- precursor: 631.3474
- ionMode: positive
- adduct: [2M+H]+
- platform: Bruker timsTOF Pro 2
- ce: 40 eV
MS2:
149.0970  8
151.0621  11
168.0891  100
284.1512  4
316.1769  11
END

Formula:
C16H21N5O2
What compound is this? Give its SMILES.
COCC(C)(NC(=O)c1nc2n(n1)CCCN2)c1ccccc1
